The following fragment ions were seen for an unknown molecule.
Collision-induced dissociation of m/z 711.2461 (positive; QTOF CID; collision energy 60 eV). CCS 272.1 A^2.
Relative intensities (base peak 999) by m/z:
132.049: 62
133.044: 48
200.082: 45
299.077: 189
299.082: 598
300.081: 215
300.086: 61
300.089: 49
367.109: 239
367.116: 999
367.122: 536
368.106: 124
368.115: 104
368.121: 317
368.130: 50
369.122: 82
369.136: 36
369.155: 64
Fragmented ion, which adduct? [2M+Na]+. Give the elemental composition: C20H16N4O2. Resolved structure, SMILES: c1cnn(Cc2ccccc2NC(=O)c2cc(-c3ccccc3)on2)c1.
